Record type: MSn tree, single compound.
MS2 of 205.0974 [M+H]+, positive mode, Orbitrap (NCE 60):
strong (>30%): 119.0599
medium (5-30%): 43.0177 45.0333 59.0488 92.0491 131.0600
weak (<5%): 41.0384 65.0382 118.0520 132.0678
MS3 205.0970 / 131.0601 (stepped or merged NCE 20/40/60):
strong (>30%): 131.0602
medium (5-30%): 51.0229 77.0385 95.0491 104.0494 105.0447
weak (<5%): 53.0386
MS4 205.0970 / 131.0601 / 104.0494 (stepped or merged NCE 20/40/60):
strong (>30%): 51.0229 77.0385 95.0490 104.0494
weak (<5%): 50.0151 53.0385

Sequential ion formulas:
C11H13N2O2+, minus C3H6O2 gives C8H7N2+, minus CHN gives C7H6N+
What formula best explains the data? C11H12N2O2. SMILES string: CC(Cn1cnc2ccccc21)C(=O)O.
